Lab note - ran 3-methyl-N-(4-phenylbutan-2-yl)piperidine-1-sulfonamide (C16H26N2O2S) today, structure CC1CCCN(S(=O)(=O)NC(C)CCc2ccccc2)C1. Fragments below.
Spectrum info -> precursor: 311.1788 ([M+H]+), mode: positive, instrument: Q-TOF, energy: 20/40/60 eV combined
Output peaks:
311.1794[0.16] C16H27N2O2S+ | 181.0819[0.04] C9H13N2S+ | 179.0858[0.71] | 162.0591[0.32] C6H12NO2S+ | 133.1019[0.09] C10H13+ | 109.0072[0.07] | 100.1121[0.03] C6H14N+ | 98.0967[0.23] C6H12N+ | 91.0545[1.00] C7H7+ | 84.0811[0.14] C5H10N+ | 83.0855[0.02] C6H11+ | 69.0700[0.02] C5H9+
